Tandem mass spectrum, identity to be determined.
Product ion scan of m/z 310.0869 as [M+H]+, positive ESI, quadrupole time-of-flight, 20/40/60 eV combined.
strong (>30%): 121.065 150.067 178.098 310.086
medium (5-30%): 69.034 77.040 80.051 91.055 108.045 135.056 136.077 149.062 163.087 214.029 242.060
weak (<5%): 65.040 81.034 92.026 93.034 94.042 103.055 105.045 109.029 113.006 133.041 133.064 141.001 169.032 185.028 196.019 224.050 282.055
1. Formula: C13H15N3O4S
2. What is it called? N-(5-cyclopropyl-1,2,4-oxadiazol-3-yl)-3-ethoxybenzene-1-sulfonamide
3. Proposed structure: CCOc1cccc(S(=O)(=O)Nc2noc(C3CC3)n2)c1
